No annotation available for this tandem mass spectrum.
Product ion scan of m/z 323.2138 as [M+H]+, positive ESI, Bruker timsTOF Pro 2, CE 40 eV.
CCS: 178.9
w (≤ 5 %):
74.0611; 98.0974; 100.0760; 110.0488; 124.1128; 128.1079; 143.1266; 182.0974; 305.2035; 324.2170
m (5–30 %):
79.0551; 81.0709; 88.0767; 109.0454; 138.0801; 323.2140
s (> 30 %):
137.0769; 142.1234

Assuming [M+H]+, what neutral mass results? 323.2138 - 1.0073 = 322.2065 Da.
We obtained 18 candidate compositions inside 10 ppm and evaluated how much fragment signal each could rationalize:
C18H27FN2O2 +2.7 ppm, 79%
C10H26N8O4 -3.7 ppm, 20%
C21H26N2O +6.2 ppm, 21%
C23H27F -9.8 ppm, 58%
m/z 142.1234 unexplained by C23H27F; explained by C18H27FN2O2 as C8H16NO+.
In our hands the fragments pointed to C18H27FN2O2: +2.7 ppm, RDBE 6.
Fragment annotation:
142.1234 C8H16NO+, loss of C10H12FNO
137.0769 C9H10F+, loss of C9H18N2O2
109.0454 C7H6F+, loss of C11H22N2O2; fluorobenzyl
98.0974 C6H12N+, loss of C12H16FNO2
88.0767 C4H10NO+, loss of C14H18FNO
81.0709 C6H9+, loss of C12H19FN2O2
74.0611 C3H8NO+, loss of C15H20FNO
Cleaved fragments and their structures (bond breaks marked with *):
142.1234 *CC1CCCCN1CCO
137.0769 *C(C)(C)c1ccc(F)cc1
88.0767 *CCN(*)CCO
74.0611 *CN(*)CCO
Compound: CC(C)(C(=O)NCC1CCCCN1CCO)c1ccc(F)cc1; Formula: C18H27FN2O2
